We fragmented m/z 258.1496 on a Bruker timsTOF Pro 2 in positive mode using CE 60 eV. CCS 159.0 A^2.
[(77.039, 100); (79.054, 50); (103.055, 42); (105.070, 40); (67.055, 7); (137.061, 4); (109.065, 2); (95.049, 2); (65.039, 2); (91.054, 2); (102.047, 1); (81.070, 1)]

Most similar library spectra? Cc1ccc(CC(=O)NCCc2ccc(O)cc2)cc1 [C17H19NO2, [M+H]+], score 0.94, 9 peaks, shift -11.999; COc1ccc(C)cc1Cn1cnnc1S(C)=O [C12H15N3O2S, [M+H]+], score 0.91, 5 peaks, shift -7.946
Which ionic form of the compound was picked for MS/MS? [M+H]+
Formula: C16H19NO2
Assign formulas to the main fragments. 105.070 C8H9+, 103.055 C8H7+, 79.054 C6H7+, 77.039 C6H5+, 67.055 C5H7+
Which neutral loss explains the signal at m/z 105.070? C8H11NO2
Contained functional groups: amide; benzene ring; furan
Annotated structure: Cc1oc(C)c(C(=O)NCCc2ccccc2)c1C
